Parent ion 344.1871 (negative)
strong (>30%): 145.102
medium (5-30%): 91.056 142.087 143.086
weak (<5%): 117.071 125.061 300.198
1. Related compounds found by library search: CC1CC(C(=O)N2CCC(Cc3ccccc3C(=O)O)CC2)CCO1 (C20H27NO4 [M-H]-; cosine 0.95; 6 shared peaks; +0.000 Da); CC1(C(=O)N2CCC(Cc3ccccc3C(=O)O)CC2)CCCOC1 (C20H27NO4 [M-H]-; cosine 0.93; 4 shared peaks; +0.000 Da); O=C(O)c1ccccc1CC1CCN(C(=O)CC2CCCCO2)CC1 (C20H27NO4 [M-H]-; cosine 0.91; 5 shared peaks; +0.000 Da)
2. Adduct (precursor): [M-H]-
3. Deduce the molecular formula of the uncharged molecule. C20H27NO4
4. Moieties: carboxylic acid; amide; benzene ring; piperidine
5. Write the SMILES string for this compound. c1cccc(C(=O)O)c1CC1CCN(C(=O)CCC2CCOC2)CC1
6. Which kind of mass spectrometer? Bruker timsTOF Pro 2
7. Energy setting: 40 eV
8. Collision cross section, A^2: 189.0
